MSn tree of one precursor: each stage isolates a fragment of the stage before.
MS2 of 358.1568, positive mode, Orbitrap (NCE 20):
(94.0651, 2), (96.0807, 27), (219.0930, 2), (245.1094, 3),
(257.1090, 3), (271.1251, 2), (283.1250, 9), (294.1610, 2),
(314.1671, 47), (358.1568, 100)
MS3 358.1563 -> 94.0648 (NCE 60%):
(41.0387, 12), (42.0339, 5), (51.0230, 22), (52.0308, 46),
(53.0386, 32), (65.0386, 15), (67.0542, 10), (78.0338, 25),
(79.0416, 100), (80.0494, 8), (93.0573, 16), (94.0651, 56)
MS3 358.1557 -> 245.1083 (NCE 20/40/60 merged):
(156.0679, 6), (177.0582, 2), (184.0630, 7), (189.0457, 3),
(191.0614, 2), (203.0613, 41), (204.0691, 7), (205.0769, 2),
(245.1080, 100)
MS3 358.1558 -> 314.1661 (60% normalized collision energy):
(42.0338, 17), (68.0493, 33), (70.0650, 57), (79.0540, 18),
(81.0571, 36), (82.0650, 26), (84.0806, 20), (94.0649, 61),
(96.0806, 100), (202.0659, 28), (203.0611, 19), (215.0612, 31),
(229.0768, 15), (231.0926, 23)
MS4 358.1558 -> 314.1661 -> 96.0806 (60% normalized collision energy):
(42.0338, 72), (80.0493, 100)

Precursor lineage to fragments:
C19H21FN3O3+ -(C13H13FN2O3)-> C6H8N+
C19H21FN3O3+ -(C5H7NO2)-> C14H14FN2O+
C19H21FN3O3+ -(CO2)-> C18H21FN3O+ -(C12H11FN2O)-> C6H10N+
ADDUCT: [M+H]+
FORMULA: C19H20FN3O3
CLASS: Quinolines and derivatives / Quinoline carboxylic acids
SMILES: CN1CC2CC1CN2c1cc2c(cc1F)c(=O)c(C(=O)O)cn2C1CC1
NAME: Danofloxacin
